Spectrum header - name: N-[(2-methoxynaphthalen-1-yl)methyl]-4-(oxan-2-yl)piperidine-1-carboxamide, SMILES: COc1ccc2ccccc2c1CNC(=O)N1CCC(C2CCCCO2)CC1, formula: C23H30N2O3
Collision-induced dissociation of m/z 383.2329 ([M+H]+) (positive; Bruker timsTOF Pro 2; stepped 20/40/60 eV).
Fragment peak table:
abundant [over 30%]: 196.1338 [C11H18NO2+],171.0810 [C12H11O+],141.0703 [C11H9+]
less abundant [5 to 30%]: 152.1440 [C10H18N+],225.1606 [C12H21N2O2+],115.0548 [C9H7+],170.1544 [C10H20NO+],110.0974 [C7H12N+]
low abundance [up to 5%]: 383.2341 [C23H31N2O3+],135.1174 [C10H15+],93.0706 [C7H9+],85.0656 [C5H9O+]
Ion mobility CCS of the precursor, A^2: 197.6
